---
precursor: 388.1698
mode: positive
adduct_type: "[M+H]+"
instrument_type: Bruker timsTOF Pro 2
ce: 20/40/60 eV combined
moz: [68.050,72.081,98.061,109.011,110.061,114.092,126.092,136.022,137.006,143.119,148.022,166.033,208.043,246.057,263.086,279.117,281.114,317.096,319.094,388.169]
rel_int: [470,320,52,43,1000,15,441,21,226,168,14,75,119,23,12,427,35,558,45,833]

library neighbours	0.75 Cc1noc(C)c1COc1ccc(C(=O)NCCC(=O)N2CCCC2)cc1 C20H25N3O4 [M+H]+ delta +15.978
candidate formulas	C15H28F2NO6P (+0.8 ppm), C14H24F3N3O6 (+2.1 ppm), C20H25N3O3S (+2.2 ppm), C18H27F2N3S2 (+2.8 ppm), C10H27ClN9O3P (-9.8 ppm); 93 CHNOPSFCl formulas within 10 ppm
formula	C20H25N3O3S
smiles	c1ccc(SCc2c(C)noc2C)c(C(=O)NCCC(=O)N2CCCC2)c1
